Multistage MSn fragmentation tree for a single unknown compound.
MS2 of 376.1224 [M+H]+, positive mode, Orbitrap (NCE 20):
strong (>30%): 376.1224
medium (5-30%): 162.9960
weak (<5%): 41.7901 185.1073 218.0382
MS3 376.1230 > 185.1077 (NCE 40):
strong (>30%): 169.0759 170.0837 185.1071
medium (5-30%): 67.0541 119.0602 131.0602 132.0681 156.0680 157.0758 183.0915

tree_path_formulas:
C20H18N5OS+ -(C8H5N3OS)-> C12H13N2+
formula: C20H17N5OS
smiles: O=C(c1ccc2nsnc2c1)N1CC(n2c(C3CC3)nc3ccccc32)C1
